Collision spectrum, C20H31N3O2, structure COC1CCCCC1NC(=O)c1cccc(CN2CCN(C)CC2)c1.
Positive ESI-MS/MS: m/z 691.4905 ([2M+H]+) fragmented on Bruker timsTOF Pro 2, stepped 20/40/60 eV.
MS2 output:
mz,intensity,formula
99.0921,2,C5H11N2+
119.0496,4,C8H7O+
217.1341,12,C13H17N2O+
314.2231,9,C19H28N3O+
346.2493,100,C20H32N3O2+
Ion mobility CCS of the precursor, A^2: 265.8
